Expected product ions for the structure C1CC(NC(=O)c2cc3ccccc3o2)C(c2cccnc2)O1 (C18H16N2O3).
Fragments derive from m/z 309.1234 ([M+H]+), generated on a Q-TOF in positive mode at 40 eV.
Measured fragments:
strong (>30%): 148.0763 145.0291
medium (5-30%): 131.0502 130.0660 120.0817 89.0396
weak (<5%): 121.0658 92.0506
CCS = 178.9
